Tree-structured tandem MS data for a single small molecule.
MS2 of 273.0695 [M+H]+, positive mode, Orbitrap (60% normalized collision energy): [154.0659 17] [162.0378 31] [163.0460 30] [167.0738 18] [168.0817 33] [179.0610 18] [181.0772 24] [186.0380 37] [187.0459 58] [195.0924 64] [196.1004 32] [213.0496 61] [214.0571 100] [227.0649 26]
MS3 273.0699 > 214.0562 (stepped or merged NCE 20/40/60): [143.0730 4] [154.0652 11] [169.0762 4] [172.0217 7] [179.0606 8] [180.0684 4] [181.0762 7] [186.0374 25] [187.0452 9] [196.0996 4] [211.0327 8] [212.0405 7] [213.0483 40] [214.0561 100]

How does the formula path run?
C14H13N2O2S+ -(C2H3O2)-> C12H10N2S+
Q: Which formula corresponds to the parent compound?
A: C14H12N2O2S
Q: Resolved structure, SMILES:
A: Cc1cc(C)c2c(-n3cccc3)c(C(=O)O)sc2n1
